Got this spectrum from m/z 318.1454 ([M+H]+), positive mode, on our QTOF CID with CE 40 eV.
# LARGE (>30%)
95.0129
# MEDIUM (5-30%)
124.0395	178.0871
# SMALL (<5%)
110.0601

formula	C16H19N3O4
smiles	CCOC(=O)c1cnn(C2CCCN(C(=O)c3ccco3)C2)c1
